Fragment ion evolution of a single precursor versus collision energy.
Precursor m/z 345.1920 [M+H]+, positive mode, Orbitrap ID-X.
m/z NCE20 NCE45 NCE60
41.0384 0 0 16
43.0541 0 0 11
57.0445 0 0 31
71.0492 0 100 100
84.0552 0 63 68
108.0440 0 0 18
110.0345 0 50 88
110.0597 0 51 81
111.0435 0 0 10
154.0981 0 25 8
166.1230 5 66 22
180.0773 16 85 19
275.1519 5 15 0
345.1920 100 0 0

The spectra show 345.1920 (C18H25N4O3+) as the strongest signal at low energy, with 71.0492 (C4H7O+) taking its place at high energy.
Fragments: 180.0773 C8H10N3O2+, 166.1230 C10H16NO+, 154.0981 C7H12N3O+, 110.0597 C6H8NO+, 110.0345 C4H4N3O+, 108.0440 C6H6NO+, 84.0552 C3H6N3+, 71.0492 C4H7O+
Formula: C18H24N4O3
Smiles: CCCCOc1ccc(NC(=O)Nc2cnn(C3CCOC3)c2)cc1
